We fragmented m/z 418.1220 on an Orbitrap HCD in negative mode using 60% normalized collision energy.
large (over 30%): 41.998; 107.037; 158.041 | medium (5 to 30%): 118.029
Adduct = [M-H]-
Neutral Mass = 419.1293
Candidate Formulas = C20H19F2N3O5 (0.0 ppm), C20H25ClF3NOS (-1.1 ppm), C21H23FNO5P (-1.2 ppm), C16H26F4NO3PS (-3.4 ppm), C16H21N9OS2 (-4.2 ppm); 98 CHNOPSFCl formulas within 5 ppm
Formula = C20H19F2N3O5
Fragments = 118.029 C7H4NO-, 107.037 C6H5NO-, 41.998 CNO-
Smiles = O=C(Nc1ccc(OC(F)F)cc1)NC1CC(=O)N(c2ccc3c(c2)OCCO3)C1
